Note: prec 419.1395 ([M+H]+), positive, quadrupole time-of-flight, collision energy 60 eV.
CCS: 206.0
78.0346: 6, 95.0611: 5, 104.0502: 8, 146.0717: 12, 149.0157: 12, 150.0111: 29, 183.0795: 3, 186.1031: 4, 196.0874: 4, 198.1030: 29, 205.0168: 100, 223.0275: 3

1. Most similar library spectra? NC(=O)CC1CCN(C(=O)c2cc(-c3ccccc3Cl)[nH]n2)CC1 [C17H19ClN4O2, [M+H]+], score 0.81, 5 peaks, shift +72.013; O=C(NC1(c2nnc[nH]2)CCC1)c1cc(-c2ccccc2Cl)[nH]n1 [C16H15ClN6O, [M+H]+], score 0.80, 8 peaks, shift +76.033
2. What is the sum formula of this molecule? C22H19ClN6O
3. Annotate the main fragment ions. 205.0168 C10H6ClN2O+; 198.1030 C12H12N3+; 186.1031 C11H12N3+; 146.0717 C8H8N3+; 78.0346 C5H4N+
4. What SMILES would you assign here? O=C(c1cc(-c2ccccc2Cl)[nH]n1)N1CCCC1c1nc(-c2ccccc2)n[nH]1
5. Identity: 5-{1-[5-(2-chlorophenyl)-1H-pyrazole-3-carbonyl]pyrrolidin-2-yl}-3-phenyl-1H-1,2,4-triazole
